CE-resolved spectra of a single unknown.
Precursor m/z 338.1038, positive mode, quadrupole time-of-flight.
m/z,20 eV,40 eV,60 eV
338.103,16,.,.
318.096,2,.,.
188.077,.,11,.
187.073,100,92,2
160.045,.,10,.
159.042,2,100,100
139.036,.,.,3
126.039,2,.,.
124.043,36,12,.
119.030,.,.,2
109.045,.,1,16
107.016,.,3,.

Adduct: [M+H]+
Formula: C14H18F3NO3S
Smiles: CC(C)(C(=O)NCCS(C)(=O)=O)c1cccc(C(F)(F)F)c1
